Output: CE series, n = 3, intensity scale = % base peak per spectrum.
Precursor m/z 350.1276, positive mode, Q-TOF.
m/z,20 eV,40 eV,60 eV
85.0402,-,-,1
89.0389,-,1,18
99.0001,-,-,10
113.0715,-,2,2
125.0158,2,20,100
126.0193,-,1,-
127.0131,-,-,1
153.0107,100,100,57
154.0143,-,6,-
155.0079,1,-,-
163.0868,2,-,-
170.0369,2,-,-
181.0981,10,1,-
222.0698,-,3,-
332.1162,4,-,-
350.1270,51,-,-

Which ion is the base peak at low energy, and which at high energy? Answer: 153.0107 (C8H6ClO+) and 125.0158 (C7H6Cl+), respectively.
Q: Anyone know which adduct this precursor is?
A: [M+H]+
Q: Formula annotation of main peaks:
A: 153.0107 C8H6ClO+; 125.0158 C7H6Cl+; 89.0389 C7H5+
Q: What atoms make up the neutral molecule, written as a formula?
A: C17H20ClN3O3
Q: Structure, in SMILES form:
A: CCn1cc(OC2COCC2NC(=O)c2cccc(C)c2Cl)cn1
